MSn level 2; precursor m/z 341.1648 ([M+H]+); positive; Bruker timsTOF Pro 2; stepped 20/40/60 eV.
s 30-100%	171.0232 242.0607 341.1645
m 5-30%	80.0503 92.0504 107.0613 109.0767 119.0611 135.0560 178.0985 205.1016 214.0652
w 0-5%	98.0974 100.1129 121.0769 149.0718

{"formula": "C15H24N4O3S", "smiles": "Cc1cccc(NC(=O)CN(C)S(=O)(=O)N2CCCCC2C)n1"}
